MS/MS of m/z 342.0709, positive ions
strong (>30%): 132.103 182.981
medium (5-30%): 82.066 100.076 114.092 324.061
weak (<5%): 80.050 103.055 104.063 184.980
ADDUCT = [M+H]+
FORMULA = C15H20BrNO3
FRAGMENTS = 182.981 C8H8Br+; 132.103 C6H14NO2+; 114.092 C6H12NO+; 100.076 C5H10NO+; 82.066 C5H8N+
SMILES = N1(C(=O)Cc2ccc(C)c(Br)c2)CC(OC)CC1CO
INSTRUMENT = Bruker timsTOF Pro 2
COLLISION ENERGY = 40 eV
CCS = 170.2
